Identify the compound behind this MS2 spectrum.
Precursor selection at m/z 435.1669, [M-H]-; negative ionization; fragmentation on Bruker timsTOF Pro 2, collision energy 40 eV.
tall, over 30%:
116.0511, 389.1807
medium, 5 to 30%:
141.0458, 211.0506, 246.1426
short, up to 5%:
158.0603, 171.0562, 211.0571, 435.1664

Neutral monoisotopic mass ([M-H]-): 435.1669 + 1.0073 = 436.1742 Da
Formula: C21H26F2N4O2S, -0.6 ppm, RDBE 10 (one of 197 candidates at 10 ppm).
Which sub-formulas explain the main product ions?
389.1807 C20H23F2N4O2-, loss of CH2S
246.1426 C11H18F2N3O-, loss of C10H7NOS
211.0506 C12H7N2O2-, loss of C9H18F2N2S
141.0458 C9H5N2-, loss of C12H20F2N2O2S
116.0511 C8H6N-, loss of C13H19F2N3O2S
Fragment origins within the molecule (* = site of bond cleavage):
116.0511 *c1c[nH]c2ccccc12
This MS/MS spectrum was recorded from CN(CC(F)F)C1CCN(C(=O)C2CSCN2C(=O)c2c[nH]c3ccccc23)CC1, which has the formula C21H26F2N4O2S.
